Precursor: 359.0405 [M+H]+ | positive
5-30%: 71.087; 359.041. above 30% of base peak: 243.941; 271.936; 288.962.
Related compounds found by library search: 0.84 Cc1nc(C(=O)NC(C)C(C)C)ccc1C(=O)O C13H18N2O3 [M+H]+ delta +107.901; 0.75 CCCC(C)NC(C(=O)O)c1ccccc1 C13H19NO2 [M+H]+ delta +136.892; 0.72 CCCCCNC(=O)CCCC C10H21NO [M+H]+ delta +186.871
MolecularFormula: C14H16BrFN2O3
Note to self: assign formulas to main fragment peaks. 288.962 C9H7BrFN2O3+; 271.936 C9H4BrFNO3+; 243.941 C8H4BrFNO2+
Deduced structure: CC(C)C(C)NC(=O)Cn1c(=O)oc2cc(Br)c(F)cc21
Instrument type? Bruker timsTOF Pro 2
CE: 20 eV
CCS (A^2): 175.3
